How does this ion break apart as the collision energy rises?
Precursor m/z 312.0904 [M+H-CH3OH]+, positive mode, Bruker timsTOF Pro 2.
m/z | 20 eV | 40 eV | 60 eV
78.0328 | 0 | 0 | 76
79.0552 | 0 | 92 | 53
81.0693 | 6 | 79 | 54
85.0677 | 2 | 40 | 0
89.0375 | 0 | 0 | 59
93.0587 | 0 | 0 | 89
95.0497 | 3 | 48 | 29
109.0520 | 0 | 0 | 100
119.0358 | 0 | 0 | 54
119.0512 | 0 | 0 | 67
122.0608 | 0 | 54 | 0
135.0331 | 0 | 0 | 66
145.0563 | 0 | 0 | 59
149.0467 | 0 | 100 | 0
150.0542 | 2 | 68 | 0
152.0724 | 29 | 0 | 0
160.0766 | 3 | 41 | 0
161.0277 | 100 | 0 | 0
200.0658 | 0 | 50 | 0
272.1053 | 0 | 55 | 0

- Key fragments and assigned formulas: 161.0277 C6H9O3S+, 152.0724 C5H14NO2S+, 145.0563 C6H11NOS+, 135.0331 C7H5NO2+, 122.0608 C7H8NO+, 119.0512 C5H11OS+, 93.0587 C6H7N+, 89.0375 C7H5+
- Formula: C15H21NO6S
- Connectivity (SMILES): COC(=O)c1cccc(OC)c1NS(=O)(=O)CC1CCCCO1
